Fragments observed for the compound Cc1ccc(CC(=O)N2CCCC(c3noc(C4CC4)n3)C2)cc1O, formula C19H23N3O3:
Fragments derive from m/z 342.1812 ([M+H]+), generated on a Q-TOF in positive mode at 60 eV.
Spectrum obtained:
Weak, below 5%	81.045 [C4H5N2+] 83.061 [C4H7N2+] 84.056 97.076 [C5H9N2+] 127.087 165.102 [C9H13N2O+]
Medium, 5-30%	69.034 [C4H5O+] 84.081 [C5H10N+] 91.054 [C7H7+] 93.070 [C7H9+] 103.054 [C8H7+] 109.076 [C6H9N2+] 194.129 [C10H16N3O+]
Strong, above 30% of base peak	77.039 [C6H5+] 121.065 [C8H9O+] 126.103 [C6H12N3+]
